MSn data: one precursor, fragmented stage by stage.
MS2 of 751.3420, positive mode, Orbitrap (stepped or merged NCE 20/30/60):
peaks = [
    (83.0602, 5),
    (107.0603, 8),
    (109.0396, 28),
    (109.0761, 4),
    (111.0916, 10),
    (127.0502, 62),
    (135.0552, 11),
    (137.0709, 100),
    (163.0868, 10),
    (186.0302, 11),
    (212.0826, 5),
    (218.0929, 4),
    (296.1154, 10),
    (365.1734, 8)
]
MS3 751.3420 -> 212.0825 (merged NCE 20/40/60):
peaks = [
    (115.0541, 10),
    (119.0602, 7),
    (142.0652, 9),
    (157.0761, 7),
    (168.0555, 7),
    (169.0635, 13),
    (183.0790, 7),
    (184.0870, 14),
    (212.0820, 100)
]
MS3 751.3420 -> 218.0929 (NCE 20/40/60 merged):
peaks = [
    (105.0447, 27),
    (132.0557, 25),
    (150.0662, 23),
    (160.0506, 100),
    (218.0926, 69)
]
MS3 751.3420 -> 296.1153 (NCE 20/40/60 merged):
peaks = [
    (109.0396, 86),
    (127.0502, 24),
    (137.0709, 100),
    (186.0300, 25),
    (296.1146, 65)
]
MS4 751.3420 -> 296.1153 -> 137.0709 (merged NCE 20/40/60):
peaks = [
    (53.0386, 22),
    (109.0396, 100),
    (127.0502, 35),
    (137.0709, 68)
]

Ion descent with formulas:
C37H43N12O6+ -(C25H33N9O5)-> C12H10N3O+
C37H43N12O6+ -(C26H31N9O4)-> C11H12N3O2+
C37H43N12O6+ -(C22H29N7O4)-> C15H14N5O2+ -(C8H5N3O)-> C7H9N2O+
Q: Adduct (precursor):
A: [M+H]+
Q: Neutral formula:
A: C37H42N12O6
Q: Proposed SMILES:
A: CCn1nc(C)cc1C(=O)Nc1nc2cc(C(N)=O)ccc2n1CC=CCn1c(NC(=O)c2cc(C)nn2CC)nc2cc(C(N)=O)cc(OCCCO)c21
Q: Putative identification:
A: STING agonist-3
